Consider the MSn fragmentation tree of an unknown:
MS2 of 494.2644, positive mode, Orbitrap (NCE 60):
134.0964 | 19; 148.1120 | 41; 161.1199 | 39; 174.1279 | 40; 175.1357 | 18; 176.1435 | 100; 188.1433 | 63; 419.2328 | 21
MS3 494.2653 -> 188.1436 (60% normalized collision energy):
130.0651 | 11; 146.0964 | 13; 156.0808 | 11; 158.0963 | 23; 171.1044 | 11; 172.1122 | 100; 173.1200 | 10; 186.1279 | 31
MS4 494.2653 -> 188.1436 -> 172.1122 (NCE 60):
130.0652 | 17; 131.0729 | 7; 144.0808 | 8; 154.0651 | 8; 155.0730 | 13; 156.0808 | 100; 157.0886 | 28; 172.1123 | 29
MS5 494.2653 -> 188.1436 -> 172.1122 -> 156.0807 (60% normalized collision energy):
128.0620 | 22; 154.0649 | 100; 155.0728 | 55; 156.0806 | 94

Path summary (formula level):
C28H36N3O5+ -(C15H18N2O5)-> C13H18N+ -(CH4)-> C12H14N+ -(CH4)-> C11H10N+
How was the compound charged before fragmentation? [M+H]+
MolecularFormula: C28H35N3O5
Name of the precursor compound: Paraherquamide
Identify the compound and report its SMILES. CN1C(=O)C23CC4C1(CN2CCC3(C)O)CC1(C(=O)Nc2c1ccc1c2OC=CC(C)(C)O1)C4(C)C
Known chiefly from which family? Trichocomaceae
